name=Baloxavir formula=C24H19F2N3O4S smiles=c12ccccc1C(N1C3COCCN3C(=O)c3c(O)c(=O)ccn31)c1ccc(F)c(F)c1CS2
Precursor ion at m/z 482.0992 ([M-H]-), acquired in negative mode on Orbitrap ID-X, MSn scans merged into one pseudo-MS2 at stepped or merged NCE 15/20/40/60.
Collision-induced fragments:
Peak,m/z,Relative
1,41.9983,19
2,81.0218,13
3,106.0170,62
4,109.0167,14
5,110.0245,13
6,134.0119,14
7,167.0457,19
8,177.0174,92
9,179.0456,57
10,197.0561,20
11,234.0512,13
12,235.0590,100
